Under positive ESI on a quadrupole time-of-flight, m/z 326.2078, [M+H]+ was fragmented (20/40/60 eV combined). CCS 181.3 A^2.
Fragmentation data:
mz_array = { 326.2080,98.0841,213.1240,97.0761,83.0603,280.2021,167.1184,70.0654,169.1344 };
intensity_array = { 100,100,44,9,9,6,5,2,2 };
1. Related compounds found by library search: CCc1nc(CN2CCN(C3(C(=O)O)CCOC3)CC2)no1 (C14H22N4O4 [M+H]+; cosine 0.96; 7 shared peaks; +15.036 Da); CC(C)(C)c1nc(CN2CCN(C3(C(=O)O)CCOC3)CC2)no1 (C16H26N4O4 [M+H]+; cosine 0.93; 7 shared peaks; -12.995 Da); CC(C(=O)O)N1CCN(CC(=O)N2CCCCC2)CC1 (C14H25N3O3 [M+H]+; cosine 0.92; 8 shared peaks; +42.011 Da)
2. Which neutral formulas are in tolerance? C16H33ClFNS (-0.3 ppm), C9H27N9O2S (-1.0 ppm), C16H27N3O4 (+1.1 ppm), C13H28FN3O5 (-2.4 ppm), C14H24FN7O (-6.5 ppm); 22 CHNOPSFCl formulas within 10 ppm
3. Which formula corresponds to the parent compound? C16H27N3O4
4. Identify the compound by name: 3-{4-[2-oxo-2-(piperidin-1-yl)ethyl]piperazin-1-yl}oxolane-3-carboxylic acid
5. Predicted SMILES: C(C(=O)N1CCCCC1)N1CCN(C2(C(=O)O)CCOC2)CC1
